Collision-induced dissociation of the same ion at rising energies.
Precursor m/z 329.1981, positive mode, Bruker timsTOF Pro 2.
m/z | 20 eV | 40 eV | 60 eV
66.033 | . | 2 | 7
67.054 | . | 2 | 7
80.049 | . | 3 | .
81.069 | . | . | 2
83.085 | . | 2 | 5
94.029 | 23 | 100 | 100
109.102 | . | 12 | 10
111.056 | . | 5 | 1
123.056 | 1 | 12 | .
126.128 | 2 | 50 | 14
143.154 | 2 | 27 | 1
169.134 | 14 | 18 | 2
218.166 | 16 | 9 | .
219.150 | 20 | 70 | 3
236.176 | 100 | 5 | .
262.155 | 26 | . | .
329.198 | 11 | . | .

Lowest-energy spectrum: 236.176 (C13H22N3O+) on top. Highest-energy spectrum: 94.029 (C5H4NO+) on top.
1. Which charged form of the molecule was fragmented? [M+H]+
2. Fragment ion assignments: 262.155 C14H20N3O2+, 236.176 C13H22N3O+, 219.150 C13H19N2O+, 218.166 C13H20N3+, 169.134 C9H17N2O+, 143.154 C8H19N2+, 126.128 C8H16N+, 123.056 C6H7N2O+
3. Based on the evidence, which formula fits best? C18H24N4O2
4. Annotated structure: O=C(NCC(NC(=O)c1ccc[nH]1)C1CCCCC1)c1ccc[nH]1
